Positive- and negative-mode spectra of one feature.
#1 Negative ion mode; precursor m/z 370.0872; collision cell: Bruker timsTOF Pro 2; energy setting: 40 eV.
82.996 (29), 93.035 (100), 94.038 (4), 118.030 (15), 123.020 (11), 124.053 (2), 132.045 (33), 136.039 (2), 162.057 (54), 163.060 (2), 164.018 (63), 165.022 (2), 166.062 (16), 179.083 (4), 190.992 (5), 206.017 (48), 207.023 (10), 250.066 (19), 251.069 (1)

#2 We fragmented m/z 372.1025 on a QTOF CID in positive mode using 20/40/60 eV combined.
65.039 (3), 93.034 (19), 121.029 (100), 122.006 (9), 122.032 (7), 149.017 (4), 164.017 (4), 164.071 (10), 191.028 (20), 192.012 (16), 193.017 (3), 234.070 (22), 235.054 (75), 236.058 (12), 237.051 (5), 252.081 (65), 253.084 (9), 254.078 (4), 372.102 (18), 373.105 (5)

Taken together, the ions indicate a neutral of 371.0945 from 370.0872 as [M-H]-; 371.0952 from 372.1025 as [M+H]+.
Formula: C18H17N3O4S
For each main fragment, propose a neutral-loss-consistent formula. from the [M-H]- precursor, 206.017 C9H6N2O2S-; 164.018 C8H6NOS-; 162.057 C9H8NO2-; 132.045 C8H6NO-; 93.035 C6H5O-
Which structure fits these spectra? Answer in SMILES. Cc1oc(-c2cccs2)nc1C(=O)NCCNC(=O)c1ccc(O)cc1
